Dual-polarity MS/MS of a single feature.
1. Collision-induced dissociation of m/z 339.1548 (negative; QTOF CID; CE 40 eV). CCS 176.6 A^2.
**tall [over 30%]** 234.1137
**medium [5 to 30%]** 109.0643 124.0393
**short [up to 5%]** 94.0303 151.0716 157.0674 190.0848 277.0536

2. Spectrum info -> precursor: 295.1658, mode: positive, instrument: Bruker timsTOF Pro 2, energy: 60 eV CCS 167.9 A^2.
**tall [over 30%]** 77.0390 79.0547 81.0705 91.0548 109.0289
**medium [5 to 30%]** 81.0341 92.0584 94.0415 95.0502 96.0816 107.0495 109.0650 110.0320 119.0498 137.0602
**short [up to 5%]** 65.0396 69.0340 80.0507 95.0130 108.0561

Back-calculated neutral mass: 294.1566 from 339.1548 as [M+HCOO]-, 294.1585 from 295.1658 as [M+H]+.
FORMULA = C15H22N2O4
FRAGMENTS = from the [M+H]+ precursor, 109.0289 C6H5O2+, 91.0548 C7H7+, 81.0705 C6H9+, 79.0547 C6H7+, 77.0390 C6H5+
SMILES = CC(C)c1ccoc1C(=O)N1CCCC(O)(CC(N)=O)C1
